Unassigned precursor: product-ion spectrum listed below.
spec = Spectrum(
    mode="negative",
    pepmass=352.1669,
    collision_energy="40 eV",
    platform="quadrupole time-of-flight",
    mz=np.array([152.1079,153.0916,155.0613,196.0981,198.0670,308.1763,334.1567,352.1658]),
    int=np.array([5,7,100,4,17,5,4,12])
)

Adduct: [M-H]-
Formula: C20H23N3O3
Smiles: O=C(NC1CCCCCCC1C(=O)O)c1cnc(-c2ccccc2)nc1
